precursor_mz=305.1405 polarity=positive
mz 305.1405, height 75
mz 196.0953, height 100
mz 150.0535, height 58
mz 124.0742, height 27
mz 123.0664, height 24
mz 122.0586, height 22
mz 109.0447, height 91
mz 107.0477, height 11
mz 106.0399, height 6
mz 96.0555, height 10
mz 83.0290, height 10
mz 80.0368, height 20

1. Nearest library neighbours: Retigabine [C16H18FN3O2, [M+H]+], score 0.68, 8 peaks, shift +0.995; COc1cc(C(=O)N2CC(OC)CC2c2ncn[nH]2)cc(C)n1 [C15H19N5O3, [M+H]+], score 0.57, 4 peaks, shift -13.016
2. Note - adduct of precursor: [M+H]+
3. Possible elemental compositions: C15H17FN4O2 (-1.1 ppm), C14H21FO6 (+3.3 ppm), C12H23F3O3S (+4.0 ppm); 20 CHNOPSFCl formulas within 5 ppm
4. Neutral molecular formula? C15H17FN4O2
5. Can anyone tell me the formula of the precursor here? C15H18FN4O2+
6. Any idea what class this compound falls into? Benzene and substituted derivatives / Benzylamines
7. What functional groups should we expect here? carbamate; benzene ring; pyridine; aryl fluoride
8. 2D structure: CCOC(=O)Nc1ccc(NCc2ccc(F)cc2)nc1N
9. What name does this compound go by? Flupirtine
10. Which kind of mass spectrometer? Orbitrap ID-X, MSn scans merged into one pseudo-MS2
11. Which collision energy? stepped or merged NCE 15/20/30/40/60
